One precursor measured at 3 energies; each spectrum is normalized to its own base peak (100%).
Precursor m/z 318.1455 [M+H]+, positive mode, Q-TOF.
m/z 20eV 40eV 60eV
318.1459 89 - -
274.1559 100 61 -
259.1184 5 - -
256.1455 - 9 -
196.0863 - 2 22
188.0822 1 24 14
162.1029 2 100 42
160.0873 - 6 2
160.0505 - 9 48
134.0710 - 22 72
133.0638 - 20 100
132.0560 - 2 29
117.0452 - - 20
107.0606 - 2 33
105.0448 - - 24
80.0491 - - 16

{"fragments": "274.1559 C15H20N3O2+; 196.0863 C12H10N3+; 188.0822 C10H10N3O+; 162.1029 C9H12N3+; 160.0505 C8H6N3O+; 134.0710 C7H8N3+; 132.0560 C7H6N3+; 117.0452 C7H5N2+", "formula": "C16H19N3O4", "smiles": "CCn1ncc2ccc(NC(=O)C3(C(=O)O)CCOCC3)cc21"}
